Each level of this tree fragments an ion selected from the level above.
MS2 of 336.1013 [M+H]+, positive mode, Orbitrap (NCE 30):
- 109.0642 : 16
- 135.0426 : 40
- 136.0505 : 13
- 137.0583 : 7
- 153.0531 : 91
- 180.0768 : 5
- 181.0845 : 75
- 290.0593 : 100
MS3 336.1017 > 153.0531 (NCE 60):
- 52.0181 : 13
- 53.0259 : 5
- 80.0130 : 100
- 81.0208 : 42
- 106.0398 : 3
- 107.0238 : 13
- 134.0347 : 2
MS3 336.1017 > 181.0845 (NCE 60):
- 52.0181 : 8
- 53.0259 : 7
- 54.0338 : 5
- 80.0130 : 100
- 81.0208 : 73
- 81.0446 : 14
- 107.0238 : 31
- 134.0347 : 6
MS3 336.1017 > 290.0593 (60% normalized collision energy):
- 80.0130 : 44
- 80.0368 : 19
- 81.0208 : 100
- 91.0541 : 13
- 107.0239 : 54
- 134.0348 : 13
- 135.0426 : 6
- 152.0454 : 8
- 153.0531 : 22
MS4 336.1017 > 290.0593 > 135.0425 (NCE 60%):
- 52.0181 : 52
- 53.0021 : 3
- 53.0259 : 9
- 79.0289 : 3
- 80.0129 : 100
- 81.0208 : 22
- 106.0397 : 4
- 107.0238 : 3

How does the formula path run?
C15H18N3O4S+ -(C9H11O2S)-> C6H7N3O2+
C15H18N3O4S+ -(C7H7O2S)-> C8H11N3O2+
C15H18N3O4S+ -(C2H6O)-> C13H12N3O3S+ -(C7H7O2S)-> C6H5N3O+
formula: C15H17N3O4S
smiles: CCOC(=O)c1cnn2c1N(S(=O)(=O)c1cccc(C)c1)CC2
